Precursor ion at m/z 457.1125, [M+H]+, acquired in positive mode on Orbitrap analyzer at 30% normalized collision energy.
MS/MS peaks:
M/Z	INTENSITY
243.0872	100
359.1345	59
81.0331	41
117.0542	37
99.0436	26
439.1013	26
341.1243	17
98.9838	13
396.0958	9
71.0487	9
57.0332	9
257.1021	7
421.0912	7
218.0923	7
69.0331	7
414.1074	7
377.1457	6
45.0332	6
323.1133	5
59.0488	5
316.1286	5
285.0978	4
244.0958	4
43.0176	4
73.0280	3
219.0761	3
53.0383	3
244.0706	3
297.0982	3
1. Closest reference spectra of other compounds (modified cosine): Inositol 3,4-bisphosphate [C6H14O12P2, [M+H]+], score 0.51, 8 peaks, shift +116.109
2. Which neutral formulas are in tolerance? C17H21N4O9P (+1.3 ppm), C17H25Cl2F2N4O2P (-1.8 ppm), C20H26ClN2O4PS (+2.8 ppm), C20H12F4N8O (-3.9 ppm), C14H20ClF3N8O2S (-4.0 ppm); 188 CHNOPSFCl formulas within 5 ppm
3. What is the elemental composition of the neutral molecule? C17H21N4O9P
4. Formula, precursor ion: C17H22N4O9P+
5. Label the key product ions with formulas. 359.1345 C17H19N4O5+, 243.0872 C12H11N4O2+, 117.0542 C5H9O3+, 99.0436 C5H7O2+, 81.0331 C5H5O+
6. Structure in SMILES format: c12nc(=O)[nH]c(=O)c-1nc1cc(C)c(C)cc1n2CC(O)C(O)C(O)COP(=O)(O)O
7. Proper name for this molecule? flavin mononucleotide
8. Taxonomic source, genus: Homo
